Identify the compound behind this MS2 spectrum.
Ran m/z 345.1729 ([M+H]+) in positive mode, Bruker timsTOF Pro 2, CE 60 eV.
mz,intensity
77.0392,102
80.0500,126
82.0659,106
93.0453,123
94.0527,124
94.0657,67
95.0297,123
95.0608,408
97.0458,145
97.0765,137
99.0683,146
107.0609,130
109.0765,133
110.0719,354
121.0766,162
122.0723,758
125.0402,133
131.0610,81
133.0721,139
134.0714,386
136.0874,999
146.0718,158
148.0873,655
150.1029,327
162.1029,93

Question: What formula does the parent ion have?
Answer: C18H22FN4O2+
Question: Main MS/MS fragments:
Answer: 148.0873 C8H10N3+, 136.0874 C7H10N3+, 95.0608 C5H7N2+
Question: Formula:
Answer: C18H21FN4O2
Question: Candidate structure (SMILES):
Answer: N1(c2ccc(C)nn2)CCCN(C(=O)COc2ccccc2F)CC1
